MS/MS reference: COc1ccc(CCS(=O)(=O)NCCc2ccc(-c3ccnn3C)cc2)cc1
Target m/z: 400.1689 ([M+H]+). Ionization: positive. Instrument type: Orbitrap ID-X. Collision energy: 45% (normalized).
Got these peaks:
  135.0803 100
  172.0993 53
  105.0697 18
  202.1337 10
  185.1072 8
  120.0569 5
  400.1684 4
  157.0759 3
  79.0541 3
  121.0647 2
